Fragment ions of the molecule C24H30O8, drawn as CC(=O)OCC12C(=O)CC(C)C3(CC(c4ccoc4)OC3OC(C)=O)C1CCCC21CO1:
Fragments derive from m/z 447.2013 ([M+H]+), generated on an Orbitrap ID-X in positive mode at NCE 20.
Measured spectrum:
101.0029; 11%
145.0646; 10%
163.0752; 32%
279.1390; 14%
281.1542; 25%
297.1491; 100%
299.1655; 25%
309.1489; 25%
315.1587; 10%
327.1595; 60%
345.1702; 17%
369.2043; 55%
